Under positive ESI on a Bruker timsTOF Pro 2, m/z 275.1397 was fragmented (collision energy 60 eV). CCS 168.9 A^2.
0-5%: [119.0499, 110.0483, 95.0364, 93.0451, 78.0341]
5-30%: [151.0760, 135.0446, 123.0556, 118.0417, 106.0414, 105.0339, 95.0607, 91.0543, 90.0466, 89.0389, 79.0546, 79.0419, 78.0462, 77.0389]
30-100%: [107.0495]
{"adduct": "[M+H]+", "candidate_formulas": "C15H18N2O3 (+2.5 ppm), C10H19ClN6O (+5.6 ppm), C9H19N6O2P (+6.2 ppm), C12H22N2O3S (-9.8 ppm); 19 CHNOPSFCl formulas within 10 ppm", "formula": "C15H18N2O3", "fragments": "151.0760 C9H11O2+; 135.0446 C8H7O2+; 107.0495 C7H7O+; 106.0414 C7H6O+; 105.0339 C7H5O+; 90.0466 C7H6+; 79.0546 C6H7+; 77.0389 C6H5+", "smiles": "COc1ccncc1NCc1ccc(OC)c(OC)c1"}
